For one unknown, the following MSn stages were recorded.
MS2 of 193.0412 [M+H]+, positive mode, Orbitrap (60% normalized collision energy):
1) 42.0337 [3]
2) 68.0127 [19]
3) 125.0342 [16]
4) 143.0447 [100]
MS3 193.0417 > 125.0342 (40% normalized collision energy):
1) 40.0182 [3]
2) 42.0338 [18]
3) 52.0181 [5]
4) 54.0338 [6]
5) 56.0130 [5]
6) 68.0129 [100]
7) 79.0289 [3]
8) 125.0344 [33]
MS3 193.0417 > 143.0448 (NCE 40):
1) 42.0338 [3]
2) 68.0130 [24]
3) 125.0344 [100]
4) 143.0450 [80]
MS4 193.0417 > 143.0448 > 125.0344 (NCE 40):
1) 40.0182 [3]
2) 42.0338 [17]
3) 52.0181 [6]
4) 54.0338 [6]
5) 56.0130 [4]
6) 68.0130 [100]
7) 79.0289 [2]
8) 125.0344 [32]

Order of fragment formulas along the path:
C6H7F2N2O3+ -(CH2F2O)-> C5H5N2O2+
C6H7F2N2O3+ -(CF2)-> C5H7N2O3+ -(H2O)-> C5H5N2O2+
Chemical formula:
C6H6F2N2O3
Suggested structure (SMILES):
Cn1nc(C(=O)O)cc1OC(F)F
